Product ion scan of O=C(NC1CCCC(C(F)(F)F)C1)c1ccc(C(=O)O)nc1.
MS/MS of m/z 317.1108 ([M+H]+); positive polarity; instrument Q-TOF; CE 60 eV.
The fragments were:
111.061 → 1.00, 131.067 → 0.81, 109.045 → 0.51, 91.055 → 0.27, 103.036 → 0.12, 151.073 → 0.08, 67.055 → 0.07, 85.045 → 0.07, 123.043 → 0.07, 95.029 → 0.06, 65.020 → 0.04, 77.020 → 0.03, 83.029 → 0.02
Ion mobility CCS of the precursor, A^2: 176.2
